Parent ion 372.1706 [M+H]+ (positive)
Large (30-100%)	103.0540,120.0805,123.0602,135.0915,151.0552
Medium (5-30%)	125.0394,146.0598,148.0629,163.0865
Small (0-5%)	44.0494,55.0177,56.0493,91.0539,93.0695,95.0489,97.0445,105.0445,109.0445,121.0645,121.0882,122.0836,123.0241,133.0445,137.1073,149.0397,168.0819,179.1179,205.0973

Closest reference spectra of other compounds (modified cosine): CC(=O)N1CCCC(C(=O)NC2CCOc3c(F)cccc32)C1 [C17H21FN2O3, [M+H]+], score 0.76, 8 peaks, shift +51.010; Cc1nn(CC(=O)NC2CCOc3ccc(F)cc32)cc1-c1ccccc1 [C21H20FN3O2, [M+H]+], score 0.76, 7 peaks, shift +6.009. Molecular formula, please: C20H22FN3O3. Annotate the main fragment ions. 151.0552 C9H8FO+, 123.0602 C8H8F+, 103.0540 C8H7+. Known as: N-(4-{[(6-fluoro-3,4-dihydro-2H-1-benzopyran-3-yl)carbamoyl]amino}-2,6-dimethylphenyl)acetamide. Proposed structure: CC(=O)Nc1c(C)cc(NC(=O)NC2COc3ccc(F)cc3C2)cc1C. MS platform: Orbitrap ID-X. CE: 60% (normalized).
